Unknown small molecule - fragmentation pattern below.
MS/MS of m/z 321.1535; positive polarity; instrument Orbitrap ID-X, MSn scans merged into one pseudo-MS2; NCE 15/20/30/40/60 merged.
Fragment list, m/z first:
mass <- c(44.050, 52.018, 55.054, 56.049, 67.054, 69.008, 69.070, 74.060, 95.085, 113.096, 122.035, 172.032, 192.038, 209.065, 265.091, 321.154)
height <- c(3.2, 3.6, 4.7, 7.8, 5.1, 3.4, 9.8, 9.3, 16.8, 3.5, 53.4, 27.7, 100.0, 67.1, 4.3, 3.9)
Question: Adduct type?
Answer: [M+H]+
Question: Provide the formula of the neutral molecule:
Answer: C13H19F3N4O2
Question: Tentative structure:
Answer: CC1(C)CC(NC(=O)Nc2ccn(CC(F)(F)F)n2)CCO1
Question: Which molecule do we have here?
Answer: 1-(2,2-dimethyloxan-4-yl)-3-[1-(2,2,2-trifluoroethyl)-1H-pyrazol-3-yl]urea
